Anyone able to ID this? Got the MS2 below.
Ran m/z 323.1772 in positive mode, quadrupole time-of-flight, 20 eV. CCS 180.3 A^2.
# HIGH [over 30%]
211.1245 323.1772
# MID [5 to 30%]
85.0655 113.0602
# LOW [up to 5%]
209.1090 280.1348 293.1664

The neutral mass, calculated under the [M+H]+ assumption, is 323.1772 - 1.0073 = 322.1699 Da.
Mass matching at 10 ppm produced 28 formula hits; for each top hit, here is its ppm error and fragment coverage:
C18H27O3P +0.4 ppm, 89%
C17H23FN2O3 +2.0 ppm, 92%
C15H28FO4P -3.1 ppm, 83%
C10H20F2N8O2 +6.8 ppm, 86%
Peak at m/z 280.1348: consistent with C15H19FNO3+ from C17H23FN2O3, impossible for C18H27O3P.
With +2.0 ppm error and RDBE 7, C17H23FN2O3 fits the fragments better than the alternatives.
Given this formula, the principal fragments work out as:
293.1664 C16H22FN2O2+, loss of formaldehyde (CH2O)
211.1245 C11H16FN2O+, loss of C6H8O2
209.1090 C11H14FN2O+, loss of C6H10O2
113.0602 C6H9O2+, loss of C11H15FN2O
85.0655 C5H9O+, loss of C12H15FN2O2
Observed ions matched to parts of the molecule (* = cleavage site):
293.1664 *c1cc(N2CCN(C(=O)C3CCCOC3)CC2)ccc1F
211.1245 *N1CCN(c2ccc(F)c(OC)c2)CC1
209.1090 *N1CCN(c2ccc(F)c(OC)c2)CC1
113.0602 *C(=O)C1CCCOC1
Assigned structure COc1cc(N2CCN(C(=O)C3CCCOC3)CC2)ccc1F; molecular formula C17H23FN2O3.
